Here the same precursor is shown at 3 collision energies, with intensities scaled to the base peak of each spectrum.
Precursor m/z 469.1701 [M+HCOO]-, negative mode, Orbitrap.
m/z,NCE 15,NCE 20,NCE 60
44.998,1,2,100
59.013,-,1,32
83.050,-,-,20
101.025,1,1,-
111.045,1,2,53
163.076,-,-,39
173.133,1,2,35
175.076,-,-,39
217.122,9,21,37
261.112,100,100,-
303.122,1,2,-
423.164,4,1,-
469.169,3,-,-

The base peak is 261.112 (C15H17O4-) when the collision energy is low and 44.998 (CHO2-) when it is high.
1. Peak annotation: 261.112 C15H17O4-; 217.122 C14H17O2-; 173.133 C13H17-; 111.045 C6H7O2-; 83.050 C5H7O-; 59.013 C2H3O2-; 44.998 CHO2-
2. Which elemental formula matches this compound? C21H28O9
3. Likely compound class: Prenol lipids / Terpene lactones
4. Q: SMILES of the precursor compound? OC1C(OC(=O)C2=CCCC(C)=CC3OC(=O)C(=C)C3CC2)OC(CO)C(O)C1O
5. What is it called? Ainsliaside B
